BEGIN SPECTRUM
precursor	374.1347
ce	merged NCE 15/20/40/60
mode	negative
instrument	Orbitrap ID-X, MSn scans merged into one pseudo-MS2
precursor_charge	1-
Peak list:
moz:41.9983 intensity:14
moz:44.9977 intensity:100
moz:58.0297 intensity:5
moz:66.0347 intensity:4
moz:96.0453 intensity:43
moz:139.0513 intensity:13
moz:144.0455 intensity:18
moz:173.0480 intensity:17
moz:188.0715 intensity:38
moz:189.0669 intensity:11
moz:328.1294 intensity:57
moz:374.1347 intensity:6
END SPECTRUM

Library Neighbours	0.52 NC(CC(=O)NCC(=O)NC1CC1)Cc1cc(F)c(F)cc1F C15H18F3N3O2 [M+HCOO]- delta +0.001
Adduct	[M+HCOO]-
Candidate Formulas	C18H20FN3S (+0.9 ppm), C8H18F3N9S (+2.1 ppm), C17H19N3O4 (-3.2 ppm), C11H24ClN3O6 (+3.4 ppm); 22 CHNOPSFCl formulas within 5 ppm
Formula	C17H19N3O4
Fragments	328.1294 C17H18N3O4-; 188.0715 C11H10NO2-; 96.0453 C5H6NO-
Neutral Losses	CH2O2 (formic acid from the adduct) to 328.1294
Smiles	COc1cccc(N2CC(NC(=O)NCc3ccco3)CC2=O)c1
